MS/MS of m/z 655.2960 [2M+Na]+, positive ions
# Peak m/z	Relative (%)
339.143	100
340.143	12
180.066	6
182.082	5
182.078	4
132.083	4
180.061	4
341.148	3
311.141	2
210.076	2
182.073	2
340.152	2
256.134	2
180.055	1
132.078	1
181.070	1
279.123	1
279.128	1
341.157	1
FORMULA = C16H20N4O3
SMILES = COC(=O)C(C)(C)NC(=O)c1nnn(-c2ccc(C)cc2)c1C
INSTRUMENT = Bruker timsTOF Pro 2
COLLISION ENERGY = 60 eV
CCS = 268.6
